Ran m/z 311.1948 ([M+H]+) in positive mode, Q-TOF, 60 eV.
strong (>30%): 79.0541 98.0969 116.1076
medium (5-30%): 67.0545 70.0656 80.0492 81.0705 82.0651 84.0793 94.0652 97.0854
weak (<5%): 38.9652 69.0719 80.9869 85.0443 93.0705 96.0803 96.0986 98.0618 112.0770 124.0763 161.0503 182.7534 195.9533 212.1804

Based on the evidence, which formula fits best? C14H25F3N2O2. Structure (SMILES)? CC(C)(C)CC(NC(=O)N1CCC(CO)CC1)C(F)(F)F.
